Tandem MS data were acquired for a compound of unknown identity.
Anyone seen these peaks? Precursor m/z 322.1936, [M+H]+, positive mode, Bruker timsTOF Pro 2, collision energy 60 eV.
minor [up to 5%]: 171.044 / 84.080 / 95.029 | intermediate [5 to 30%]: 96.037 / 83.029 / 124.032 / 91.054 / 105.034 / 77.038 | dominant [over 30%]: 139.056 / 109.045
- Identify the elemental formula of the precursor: C17H25FN3O2+
- Which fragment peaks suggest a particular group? 109.045 = fluorobenzyl; 91.054 = benzyl/tropylium; 84.080 = tetrahydropyridinium (piperidine type); 77.038 = phenyl
- From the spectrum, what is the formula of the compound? C17H24FN3O2
- How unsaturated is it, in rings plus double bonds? 7
- Structure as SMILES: COc1cccc(CN2CCC(N3CCCNC3=O)CC2)c1F
